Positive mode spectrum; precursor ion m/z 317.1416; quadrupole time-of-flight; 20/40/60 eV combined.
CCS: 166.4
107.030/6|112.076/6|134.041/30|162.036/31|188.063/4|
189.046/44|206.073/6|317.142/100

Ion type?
[M+H]+
Based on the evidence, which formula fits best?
C16H17FN4O2
Can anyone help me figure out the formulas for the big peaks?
189.046 C10H6FN2O+; 162.036 C9H5FNO+; 134.041 C8H5FN+
Putative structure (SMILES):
n1(-c2ccc(F)cc2C(=O)NC2CCC(=O)NC2C)ccnc1
